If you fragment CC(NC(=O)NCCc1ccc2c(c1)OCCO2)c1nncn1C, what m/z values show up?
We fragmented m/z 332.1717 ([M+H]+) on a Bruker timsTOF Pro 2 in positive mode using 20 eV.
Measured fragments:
84.056 316
110.072 38
127.098 999
153.078 556
163.076 72
180.103 81
332.172 89
